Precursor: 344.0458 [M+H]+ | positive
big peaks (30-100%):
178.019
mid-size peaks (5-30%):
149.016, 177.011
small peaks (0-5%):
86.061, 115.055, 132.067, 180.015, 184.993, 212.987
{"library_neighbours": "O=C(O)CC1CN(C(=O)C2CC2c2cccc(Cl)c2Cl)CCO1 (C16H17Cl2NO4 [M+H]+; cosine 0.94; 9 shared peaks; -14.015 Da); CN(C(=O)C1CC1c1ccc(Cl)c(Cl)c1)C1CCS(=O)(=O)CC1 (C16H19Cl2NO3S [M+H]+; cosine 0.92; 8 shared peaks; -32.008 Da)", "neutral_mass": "343.0378", "candidate_formulas": "C15H15Cl2NO4 (+2.1 ppm), C10H12ClF6NO3 (-7.2 ppm), C19H9N3O2S (-8.8 ppm); 112 CHNOPSFCl formulas within 10 ppm", "formula": "C15H15Cl2NO4", "fragments": "177.011 C10H6ClO+, 149.016 C9H6Cl+, 115.055 C9H7+, 86.061 C4H8NO+", "smiles": "O=C(O)C1CN(C(=O)C2CC2c2ccc(Cl)cc2Cl)CCO1", "name": "4-[2-(2,4-dichlorophenyl)cyclopropanecarbonyl]morpholine-2-carboxylic acid", "instrument": "Bruker timsTOF Pro 2", "collision_energy": "40 eV", "ccs": "174.0"}
